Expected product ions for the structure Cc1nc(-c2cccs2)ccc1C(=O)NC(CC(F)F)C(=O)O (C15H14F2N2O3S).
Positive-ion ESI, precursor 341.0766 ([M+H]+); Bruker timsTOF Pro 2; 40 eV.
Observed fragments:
	341.0776 6
	297.0884 2
	295.0718 11
	275.0656 10
	202.0326 100
	174.0380 38
	147.0270 4
